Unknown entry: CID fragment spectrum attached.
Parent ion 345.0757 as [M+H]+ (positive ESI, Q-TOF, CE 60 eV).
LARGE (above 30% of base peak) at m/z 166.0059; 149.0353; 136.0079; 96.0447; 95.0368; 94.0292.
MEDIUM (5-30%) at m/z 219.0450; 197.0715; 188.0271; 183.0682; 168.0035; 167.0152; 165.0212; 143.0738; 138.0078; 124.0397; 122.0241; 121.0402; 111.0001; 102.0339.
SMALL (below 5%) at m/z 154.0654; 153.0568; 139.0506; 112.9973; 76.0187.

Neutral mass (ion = [M+H]+): 345.0757 - 1.0073 = 344.0684 Da.
Accurate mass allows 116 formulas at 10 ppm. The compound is C16H13ClN4O3 (+2.3 ppm, 12 rings plus double bonds).
Main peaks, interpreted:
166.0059 C8H5ClNO+, loss of C8H9N3O2
149.0353 C7H5N2O2+, loss of C9H9ClN2O
121.0402 C6H5N2O+, loss of C10H9ClN2O2
96.0447 C5H6NO+, loss of C11H8ClN3O2
94.0292 C5H4NO+, loss of C11H10ClN3O2
Output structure Cc1nc(C(NC(=O)c2cncc(O)c2)c2ccc(Cl)cc2)no1, formula C16H13ClN4O3.
